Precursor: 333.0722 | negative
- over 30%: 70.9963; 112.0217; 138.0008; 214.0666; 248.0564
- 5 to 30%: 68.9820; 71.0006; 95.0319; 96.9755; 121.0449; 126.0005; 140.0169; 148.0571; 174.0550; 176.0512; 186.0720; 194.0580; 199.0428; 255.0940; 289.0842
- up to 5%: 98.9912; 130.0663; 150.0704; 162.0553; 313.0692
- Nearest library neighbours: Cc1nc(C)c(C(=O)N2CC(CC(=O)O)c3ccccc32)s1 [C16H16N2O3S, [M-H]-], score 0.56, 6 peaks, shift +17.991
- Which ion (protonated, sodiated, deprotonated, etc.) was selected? [M-H]-
- Uncharged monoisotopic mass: 334.0787
- What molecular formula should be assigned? C16H15FN2O3S
- Proposed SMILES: Cc1nc(CC(=O)N2CCc3c(F)ccc(C(=O)O)c3C2)cs1
- Best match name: 5-fluoro-2-[2-(2-methyl-1,3-thiazol-4-yl)acetyl]-1,2,3,4-tetrahydroisoquinoline-8-carboxylic acid
- Which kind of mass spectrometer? Bruker timsTOF Pro 2
- Energy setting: 40 eV
- CCS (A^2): 174.0
